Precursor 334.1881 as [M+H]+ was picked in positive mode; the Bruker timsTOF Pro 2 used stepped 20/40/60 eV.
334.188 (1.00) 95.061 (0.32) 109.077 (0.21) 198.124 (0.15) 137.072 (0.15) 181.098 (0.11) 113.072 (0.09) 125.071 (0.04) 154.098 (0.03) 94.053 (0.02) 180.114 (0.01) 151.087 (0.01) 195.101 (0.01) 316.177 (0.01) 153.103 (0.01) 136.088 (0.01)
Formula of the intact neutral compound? C16H23N5O3
Precursor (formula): C16H24N5O3+
What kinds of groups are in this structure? amide; pyrazole
Predicted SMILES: CCn1cc(OC2COCC2NC(=O)CCc2ccnn2C)cn1
